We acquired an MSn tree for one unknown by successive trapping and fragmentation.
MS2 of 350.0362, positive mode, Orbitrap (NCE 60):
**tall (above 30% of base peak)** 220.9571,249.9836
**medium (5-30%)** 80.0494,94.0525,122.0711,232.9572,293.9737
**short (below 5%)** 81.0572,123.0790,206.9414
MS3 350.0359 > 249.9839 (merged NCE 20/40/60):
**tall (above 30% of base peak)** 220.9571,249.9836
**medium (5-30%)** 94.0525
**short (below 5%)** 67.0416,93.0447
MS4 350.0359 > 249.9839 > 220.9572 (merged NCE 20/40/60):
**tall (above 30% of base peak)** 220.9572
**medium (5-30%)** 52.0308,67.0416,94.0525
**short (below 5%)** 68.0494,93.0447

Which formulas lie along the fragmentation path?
C11H17IN3O2+ -(C5H8O2)-> C6H9IN3+ -(CH3N)-> C5H6IN2+
adduct: [M+H]+
formula: C11H16IN3O2
smiles: CC(C)(C)OC(=O)N1CCc2nc(I)[nH]c2C1
